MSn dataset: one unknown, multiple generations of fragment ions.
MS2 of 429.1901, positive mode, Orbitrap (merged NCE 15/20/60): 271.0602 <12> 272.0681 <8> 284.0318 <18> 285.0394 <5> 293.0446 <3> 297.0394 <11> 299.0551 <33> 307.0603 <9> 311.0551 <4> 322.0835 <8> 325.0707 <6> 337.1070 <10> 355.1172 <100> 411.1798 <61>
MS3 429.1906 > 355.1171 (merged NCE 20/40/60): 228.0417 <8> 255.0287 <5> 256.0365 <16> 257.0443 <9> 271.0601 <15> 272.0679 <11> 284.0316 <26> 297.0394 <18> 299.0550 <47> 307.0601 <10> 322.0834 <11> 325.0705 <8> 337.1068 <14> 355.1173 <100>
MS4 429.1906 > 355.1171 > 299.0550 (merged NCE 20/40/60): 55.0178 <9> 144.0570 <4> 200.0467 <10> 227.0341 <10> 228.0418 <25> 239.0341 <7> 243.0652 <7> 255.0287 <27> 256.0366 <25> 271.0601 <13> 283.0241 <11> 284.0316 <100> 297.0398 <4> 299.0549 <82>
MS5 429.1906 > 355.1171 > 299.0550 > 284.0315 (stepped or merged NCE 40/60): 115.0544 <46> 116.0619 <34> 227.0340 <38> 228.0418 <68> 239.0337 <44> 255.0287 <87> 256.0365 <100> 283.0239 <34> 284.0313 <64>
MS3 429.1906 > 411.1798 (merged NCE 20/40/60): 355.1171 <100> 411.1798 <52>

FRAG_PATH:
C24H29O7+ -(C4H10O)-> C20H19O6+ -(C4H8)-> C16H11O6+ -(CH3)-> C15H8O6+
C24H29O7+ -(H2O)-> C24H27O6+
ADDUCT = [M+H]+
FORMULA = C24H28O7
CLASS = Benzopyrans
NP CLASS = Shikimates and Phenylpropanoids; Xanthones
SMILES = COc1c(O)cc2oc3cc(O)c(CCC(C)(C)O)c(O)c3c(=O)c2c1CC=C(C)C
NAME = Cratoxylone
